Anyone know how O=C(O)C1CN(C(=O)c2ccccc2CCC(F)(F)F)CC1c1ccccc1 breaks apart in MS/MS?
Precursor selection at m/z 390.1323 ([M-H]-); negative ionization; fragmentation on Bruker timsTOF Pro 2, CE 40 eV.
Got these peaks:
- DOMINANT (30-100%): 117.0711, 156.0458, 176.0520
- INTERMEDIATE (5-30%): 175.0436, 286.1232
- MINOR (0-5%): 115.0547
